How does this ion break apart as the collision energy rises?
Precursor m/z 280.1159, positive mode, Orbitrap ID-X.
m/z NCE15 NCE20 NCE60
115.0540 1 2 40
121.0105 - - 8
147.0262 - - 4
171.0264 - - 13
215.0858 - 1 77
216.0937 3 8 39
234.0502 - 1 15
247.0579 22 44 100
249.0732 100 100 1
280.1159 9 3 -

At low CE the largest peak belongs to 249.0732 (C17H13S+); by high CE, 247.0579 (C17H11S+) is largest.
- Adduct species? [M+H]+
- Main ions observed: 249.0732 C17H13S+; 247.0579 C17H11S+; 234.0502 C16H10S+
- Which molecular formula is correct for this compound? C18H17NS
- Identified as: IFN alpha-IFNAR-IN-1
- Structure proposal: CNCc1ccccc1Sc1cccc2ccccc12
